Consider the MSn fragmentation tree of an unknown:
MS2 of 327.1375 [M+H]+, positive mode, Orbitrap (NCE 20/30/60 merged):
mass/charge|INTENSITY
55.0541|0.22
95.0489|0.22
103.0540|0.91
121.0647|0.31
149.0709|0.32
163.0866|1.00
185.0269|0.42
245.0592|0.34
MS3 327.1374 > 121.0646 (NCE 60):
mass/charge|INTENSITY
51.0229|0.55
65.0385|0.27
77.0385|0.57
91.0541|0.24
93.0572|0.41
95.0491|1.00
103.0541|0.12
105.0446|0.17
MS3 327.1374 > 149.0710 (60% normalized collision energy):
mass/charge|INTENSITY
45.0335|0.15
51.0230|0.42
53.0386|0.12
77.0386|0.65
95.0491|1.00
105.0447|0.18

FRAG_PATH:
C15H23N2O4S+ -(C7H14N2O3S)-> C8H9O+
- Formula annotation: C15H22N2O4S
- Output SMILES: CC(O)c1ccc(S(=O)(=O)NC(=O)NC2CCCCC2)cc1
- Proposed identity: Hydroxyhexamide
